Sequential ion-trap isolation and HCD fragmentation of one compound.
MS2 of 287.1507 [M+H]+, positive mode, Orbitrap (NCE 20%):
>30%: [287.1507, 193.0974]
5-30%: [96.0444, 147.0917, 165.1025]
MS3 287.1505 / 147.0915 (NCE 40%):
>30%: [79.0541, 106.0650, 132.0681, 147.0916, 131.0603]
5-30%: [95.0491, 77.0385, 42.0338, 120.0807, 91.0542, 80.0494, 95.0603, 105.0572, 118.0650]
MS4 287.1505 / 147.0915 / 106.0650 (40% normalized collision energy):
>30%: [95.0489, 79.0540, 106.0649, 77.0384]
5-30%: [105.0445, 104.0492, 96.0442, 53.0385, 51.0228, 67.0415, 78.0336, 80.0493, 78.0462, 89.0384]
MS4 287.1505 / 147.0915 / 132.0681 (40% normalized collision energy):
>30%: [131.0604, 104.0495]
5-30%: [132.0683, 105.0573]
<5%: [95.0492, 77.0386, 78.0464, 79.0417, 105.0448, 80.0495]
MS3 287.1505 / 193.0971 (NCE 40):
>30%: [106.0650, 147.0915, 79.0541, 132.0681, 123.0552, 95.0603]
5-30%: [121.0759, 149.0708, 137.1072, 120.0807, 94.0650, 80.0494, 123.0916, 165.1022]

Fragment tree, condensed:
C15H19N4O2+, minus C6H8N2O2 gives C9H11N2+, minus C2H3N gives C7H8N+
C15H19N4O2+, minus C6H8N2O2 gives C9H11N2+, minus CH3 gives C8H8N2+
C15H19N4O2+, minus C5H6N2 gives C10H13N2O2+
{"formula": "C15H18N4O2", "smiles": "Cn1cc(C(=O)Nc2ccncc2)c(C2CCOCC2)n1"}
